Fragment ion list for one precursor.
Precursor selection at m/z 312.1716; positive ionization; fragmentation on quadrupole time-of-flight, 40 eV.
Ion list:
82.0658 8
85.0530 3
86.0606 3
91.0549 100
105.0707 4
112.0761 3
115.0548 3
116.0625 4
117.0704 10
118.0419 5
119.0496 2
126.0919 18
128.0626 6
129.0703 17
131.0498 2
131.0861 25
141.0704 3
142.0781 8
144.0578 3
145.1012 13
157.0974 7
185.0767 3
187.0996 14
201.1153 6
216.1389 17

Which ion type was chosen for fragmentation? [M+H]+. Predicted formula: C18H21N3O2. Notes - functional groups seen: amide, benzene ring, morpholine, imidazole. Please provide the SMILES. O=C(c1ccc(Cn2ccnc2)cc1)N1CCOCC1C1CC1.
